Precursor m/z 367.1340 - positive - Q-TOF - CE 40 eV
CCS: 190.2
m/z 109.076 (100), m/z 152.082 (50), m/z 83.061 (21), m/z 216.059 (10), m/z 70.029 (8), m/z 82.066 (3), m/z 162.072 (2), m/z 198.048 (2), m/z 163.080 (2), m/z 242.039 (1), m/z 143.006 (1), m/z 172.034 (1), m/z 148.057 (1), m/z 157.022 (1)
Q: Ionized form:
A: [M+H]+
Q: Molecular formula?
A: C17H20ClFN4O2
Q: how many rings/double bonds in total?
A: 9
Q: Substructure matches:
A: urea, benzene ring, morpholine, pyrazole, aryl fluoride, aryl chloride
Q: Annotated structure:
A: Cn1cc(C(C)NC(=O)N2CCOC(c3ccc(F)cc3Cl)C2)cn1
